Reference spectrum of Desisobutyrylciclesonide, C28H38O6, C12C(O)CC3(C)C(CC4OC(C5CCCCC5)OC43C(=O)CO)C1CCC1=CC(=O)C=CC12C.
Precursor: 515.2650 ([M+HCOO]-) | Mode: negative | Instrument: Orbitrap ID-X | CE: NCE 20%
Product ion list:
major, >30%:
44.9978 [CHO2-], 357.1690 [C21H25O5-], 515.2653, 339.1577 [C21H23O4-]
